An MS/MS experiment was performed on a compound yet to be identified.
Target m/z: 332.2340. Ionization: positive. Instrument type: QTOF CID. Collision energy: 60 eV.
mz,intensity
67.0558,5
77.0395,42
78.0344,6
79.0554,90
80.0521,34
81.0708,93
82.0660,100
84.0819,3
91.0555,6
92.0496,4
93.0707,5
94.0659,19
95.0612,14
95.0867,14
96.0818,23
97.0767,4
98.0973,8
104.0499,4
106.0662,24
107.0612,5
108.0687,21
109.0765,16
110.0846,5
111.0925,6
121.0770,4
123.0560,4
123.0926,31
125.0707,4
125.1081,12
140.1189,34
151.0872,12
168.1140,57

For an [M+H]+ ion, the uncharged species has mass 332.2340 - 1.0073 = 331.2267 Da.
Mass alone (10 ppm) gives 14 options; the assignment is C19H29N3O2, error +2.3 ppm, RDBE 7.
Fragment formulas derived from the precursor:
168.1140 C8H14N3O+, loss of C11H16O
82.0660 C5H8N+, loss of C14H22N2O2
81.0708 C6H9+, loss of C13H21N3O2
79.0554 C6H7+, loss of C13H23N3O2
77.0395 C6H5+, loss of C13H25N3O2
Suggested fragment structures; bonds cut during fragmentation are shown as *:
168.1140 *N1CCC(Cc2ncon2)CC1
82.0660 *C1CCN(*)CC1
Identified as 3,3-dicyclobutyl-1-{4-[(1,2,4-oxadiazol-3-yl)methyl]piperidin-1-yl}propan-1-one (C19H29N3O2); SMILES: O=C(CC(C1CCC1)C1CCC1)N1CCC(Cc2ncon2)CC1
